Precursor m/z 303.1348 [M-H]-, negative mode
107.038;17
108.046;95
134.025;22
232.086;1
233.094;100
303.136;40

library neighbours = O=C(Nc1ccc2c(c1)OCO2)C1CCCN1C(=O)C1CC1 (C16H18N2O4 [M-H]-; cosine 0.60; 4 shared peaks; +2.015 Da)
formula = C16H20N2O4
fragments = 233.094 C12H13N2O3-; 134.025 C7H4NO2-; 108.046 C6H6NO-; 107.038 C6H5NO-
smiles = O=C1CC(C(=O)Nc2ccccc2OC2CCOC2)CCN1
name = 2-oxo-N-[2-(oxolan-3-yloxy)phenyl]piperidine-4-carboxamide
instrument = Bruker timsTOF Pro 2
collision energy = 20/40/60 eV combined
ccs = 172.8
